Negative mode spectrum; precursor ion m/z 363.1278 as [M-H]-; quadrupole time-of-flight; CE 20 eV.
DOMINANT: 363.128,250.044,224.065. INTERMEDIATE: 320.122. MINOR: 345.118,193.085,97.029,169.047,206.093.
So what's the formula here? C17H18F2N4O3
Resolved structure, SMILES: CCC1(c2nc(CC(=O)NCc3ccc(F)c(F)c3)no2)CCNC1=O
